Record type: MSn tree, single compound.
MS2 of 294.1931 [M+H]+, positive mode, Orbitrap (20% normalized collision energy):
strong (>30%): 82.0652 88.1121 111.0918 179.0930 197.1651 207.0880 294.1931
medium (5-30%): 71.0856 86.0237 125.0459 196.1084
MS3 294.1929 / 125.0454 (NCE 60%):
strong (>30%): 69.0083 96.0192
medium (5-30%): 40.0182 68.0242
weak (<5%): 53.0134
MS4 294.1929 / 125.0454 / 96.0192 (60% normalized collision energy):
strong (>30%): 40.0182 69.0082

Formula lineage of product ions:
C14H24N5O2+, minus C10H19NO gives C4H5N4O+, minus CH3N gives C3H2N3O+
1. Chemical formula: C14H23N5O2
2. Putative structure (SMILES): CC(NC(=O)C1CCN(C(=O)c2cn[nH]n2)CC1)C(C)C
